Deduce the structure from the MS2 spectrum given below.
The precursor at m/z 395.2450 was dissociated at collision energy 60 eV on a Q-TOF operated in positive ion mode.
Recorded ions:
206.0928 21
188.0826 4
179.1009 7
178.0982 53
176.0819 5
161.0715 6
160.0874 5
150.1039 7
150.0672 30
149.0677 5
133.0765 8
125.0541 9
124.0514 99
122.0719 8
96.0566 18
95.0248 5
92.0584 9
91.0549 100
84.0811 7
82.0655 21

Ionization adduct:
[M+H]+
Assigned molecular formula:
C23H30N4O2
Structure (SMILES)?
O=C(NCc1ccccc1)C1CCN(c2cncc(OCC3CCCC3)n2)CC1
